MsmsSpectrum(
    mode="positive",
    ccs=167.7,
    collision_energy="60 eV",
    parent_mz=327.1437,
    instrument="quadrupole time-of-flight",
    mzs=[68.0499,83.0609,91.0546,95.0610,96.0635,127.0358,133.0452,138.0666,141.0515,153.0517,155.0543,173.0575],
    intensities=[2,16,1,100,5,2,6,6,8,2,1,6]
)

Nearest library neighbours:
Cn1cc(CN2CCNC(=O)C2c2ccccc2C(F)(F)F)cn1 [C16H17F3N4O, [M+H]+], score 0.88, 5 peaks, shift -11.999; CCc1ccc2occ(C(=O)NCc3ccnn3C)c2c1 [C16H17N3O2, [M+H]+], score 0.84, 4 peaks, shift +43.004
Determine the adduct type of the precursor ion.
[M+H]+
Exact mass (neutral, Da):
326.1354
MolecularFormula:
C15H17F3N4O
Give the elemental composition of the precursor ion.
C15H18F3N4O+
Exercise: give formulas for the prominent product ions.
173.0575 C9H8F3+; 141.0515 C8H7F2+; 138.0666 C6H8N3O+; 133.0452 C9H6F+; 83.0609 C4H7N2+
Calc. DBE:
8
Structure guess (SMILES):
c1(C)cc(C(F)(F)F)ccc1CNC(=O)NCc1cnn(C)c1
